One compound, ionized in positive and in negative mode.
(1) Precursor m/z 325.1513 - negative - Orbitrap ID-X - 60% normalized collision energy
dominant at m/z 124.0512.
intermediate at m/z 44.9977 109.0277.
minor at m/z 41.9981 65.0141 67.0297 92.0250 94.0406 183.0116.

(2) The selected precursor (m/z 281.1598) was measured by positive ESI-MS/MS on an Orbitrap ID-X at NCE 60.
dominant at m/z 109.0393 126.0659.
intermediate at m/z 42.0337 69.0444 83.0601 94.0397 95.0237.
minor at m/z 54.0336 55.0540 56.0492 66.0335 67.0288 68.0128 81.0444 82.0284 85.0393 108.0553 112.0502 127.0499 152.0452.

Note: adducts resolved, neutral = 280.1531 from 325.1513 as [M+HCOO]-; 280.1525 from 281.1598 as [M+H]+.
FORMULA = C13H20N4O3
FRAGMENTS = from the [M+HCOO]- precursor, 124.0512 C5H6N3O-; 109.0277 C4H3N3O-; 92.0250 C4H2N3-; 41.9981 CNO-
SMILES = COc1nccc(NC(=O)NC2CCOC(C)(C)C2)n1
